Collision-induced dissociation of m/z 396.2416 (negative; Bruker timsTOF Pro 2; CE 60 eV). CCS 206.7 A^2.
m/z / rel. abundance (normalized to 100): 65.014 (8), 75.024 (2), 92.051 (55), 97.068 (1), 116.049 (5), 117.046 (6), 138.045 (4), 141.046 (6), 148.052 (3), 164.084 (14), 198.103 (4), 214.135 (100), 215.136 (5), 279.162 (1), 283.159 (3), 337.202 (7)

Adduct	[M-H]-
Fragments	214.135 C13H16N3-, 164.084 C8H10N3O-, 92.051 C6H6N-
Formula	C22H31N5O2
Rdbe	10
Smiles	CNC(=O)C1CCCCN1CC(=O)Nc1cc(C(C)(C)C)nn1-c1ccccc1
